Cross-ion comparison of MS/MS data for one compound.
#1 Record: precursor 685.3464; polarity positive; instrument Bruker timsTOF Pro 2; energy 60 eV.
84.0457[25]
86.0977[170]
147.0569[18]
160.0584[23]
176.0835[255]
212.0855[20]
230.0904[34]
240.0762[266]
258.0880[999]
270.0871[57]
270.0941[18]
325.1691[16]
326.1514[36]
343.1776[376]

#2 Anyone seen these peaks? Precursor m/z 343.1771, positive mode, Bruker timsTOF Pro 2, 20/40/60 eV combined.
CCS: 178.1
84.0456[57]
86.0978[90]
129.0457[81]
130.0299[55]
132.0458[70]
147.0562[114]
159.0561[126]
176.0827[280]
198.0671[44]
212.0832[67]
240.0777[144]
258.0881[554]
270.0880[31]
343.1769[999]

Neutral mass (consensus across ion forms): 342.1696 from 685.3464 as [2M+H]+, 342.1698 from 343.1771 as [M+H]+
Formula: C18H22N4O3
Fragments: from the [2M+H]+ precursor, 343.1776 C18H23N4O3+, 258.0880 C13H12N3O3+, 240.0762 C13H10N3O2+, 176.0835 C9H10N3O+, 86.0977 C5H12N+
Name: 1-(2-methylpropyl)-5-oxo-N-[(4-oxo-3,4-dihydroquinazolin-2-yl)methyl]pyrrolidine-3-carboxamide
Smiles: CC(C)CN1CC(C(=O)NCc2nc3ccccc3c(=O)[nH]2)CC1=O
